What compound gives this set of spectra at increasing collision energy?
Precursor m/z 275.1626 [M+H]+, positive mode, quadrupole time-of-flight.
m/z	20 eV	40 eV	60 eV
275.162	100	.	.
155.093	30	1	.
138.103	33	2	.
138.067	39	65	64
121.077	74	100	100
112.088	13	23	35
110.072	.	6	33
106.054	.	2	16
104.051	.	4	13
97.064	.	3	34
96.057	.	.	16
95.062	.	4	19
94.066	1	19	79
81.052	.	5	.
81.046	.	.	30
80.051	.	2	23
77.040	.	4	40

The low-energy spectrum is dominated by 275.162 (C13H19N6O+), the high-energy spectrum by 121.077 (C7H9N2+).
Formula	C13H18N6O
Smiles	Cc1cc(NC(=O)NC2CCc3[nH]ncc3C2)nn1C
Name	3-(1,5-dimethyl-1H-pyrazol-3-yl)-1-(4,5,6,7-tetrahydro-1H-indazol-5-yl)urea
